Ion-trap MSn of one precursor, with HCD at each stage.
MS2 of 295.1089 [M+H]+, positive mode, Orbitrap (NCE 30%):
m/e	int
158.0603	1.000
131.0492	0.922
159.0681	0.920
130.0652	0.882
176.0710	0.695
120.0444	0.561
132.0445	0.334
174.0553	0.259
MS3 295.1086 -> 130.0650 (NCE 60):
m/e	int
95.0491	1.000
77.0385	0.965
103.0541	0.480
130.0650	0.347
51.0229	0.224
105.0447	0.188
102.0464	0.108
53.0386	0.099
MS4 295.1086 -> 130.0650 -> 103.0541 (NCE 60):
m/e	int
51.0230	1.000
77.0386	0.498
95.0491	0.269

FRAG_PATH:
C17H15N2O3+ -(C8H7NO3)-> C9H8N+ -(CHN)-> C8H7+
FORMULA: C17H14N2O3
SMILES: O=C(Nc1ccccc1)C12CC1C(=NO)c1ccccc1O2
NAME: PHCCC
